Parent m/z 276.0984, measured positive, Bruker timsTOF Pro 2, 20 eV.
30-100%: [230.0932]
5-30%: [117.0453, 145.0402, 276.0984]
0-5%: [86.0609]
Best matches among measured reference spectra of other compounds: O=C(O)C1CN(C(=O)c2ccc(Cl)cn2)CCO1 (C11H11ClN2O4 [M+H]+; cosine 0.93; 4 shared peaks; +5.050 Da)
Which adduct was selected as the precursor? [M+H]+
What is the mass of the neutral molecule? 275.0906
MolecularFormula: C13H13N3O4
Which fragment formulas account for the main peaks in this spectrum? 230.0932 C12H12N3O2+; 145.0402 C8H5N2O+; 117.0453 C7H5N2+; 86.0609 C4H8NO+
What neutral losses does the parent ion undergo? CH2O2 (formic acid (or H2O + CO)) to 230.0932
Key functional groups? carboxylic acid, amide, nitrile, pyridine, morpholine
Output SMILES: C(#N)c1ccc(C(=O)N2CCOCC2C(=O)O)nc1C
Proposed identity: 4-(5-cyano-6-methylpyridine-2-carbonyl)morpholine-3-carboxylic acid
